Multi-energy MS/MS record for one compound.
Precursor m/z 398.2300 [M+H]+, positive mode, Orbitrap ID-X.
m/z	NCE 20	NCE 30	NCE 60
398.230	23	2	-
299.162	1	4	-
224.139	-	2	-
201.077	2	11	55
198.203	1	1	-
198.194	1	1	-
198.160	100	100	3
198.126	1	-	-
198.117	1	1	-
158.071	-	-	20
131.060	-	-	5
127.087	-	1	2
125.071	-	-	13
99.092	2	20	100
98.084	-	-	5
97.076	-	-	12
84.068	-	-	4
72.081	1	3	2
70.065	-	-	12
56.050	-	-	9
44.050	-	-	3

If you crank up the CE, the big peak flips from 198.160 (C10H20N3O+) to 99.092 (C5H11N2+).
Formula: C20H27N7O2
Smiles: N1(C(=O)CN2CCN(C(=O)NCc3cccnc3-n3ccnc3)CC2)CCCC1
